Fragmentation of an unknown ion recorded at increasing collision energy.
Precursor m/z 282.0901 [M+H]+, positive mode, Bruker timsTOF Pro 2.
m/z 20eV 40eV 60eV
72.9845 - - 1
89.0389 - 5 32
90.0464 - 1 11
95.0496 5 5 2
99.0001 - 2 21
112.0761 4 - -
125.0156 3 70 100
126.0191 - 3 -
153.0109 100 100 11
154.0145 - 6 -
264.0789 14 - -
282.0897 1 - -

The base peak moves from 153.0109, C8H6ClO+, at the lowest energy to 125.0156, C7H6Cl+, at the highest.
Q: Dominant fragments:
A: 264.0789 C14H15ClNO2+; 153.0109 C8H6ClO+; 125.0156 C7H6Cl+; 90.0464 C7H6+; 89.0389 C7H5+
Q: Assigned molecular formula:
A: C14H16ClNO3
Q: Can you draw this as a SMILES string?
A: Cc1cc(Cl)ccc1C(=O)NC1CCCC1C(=O)O
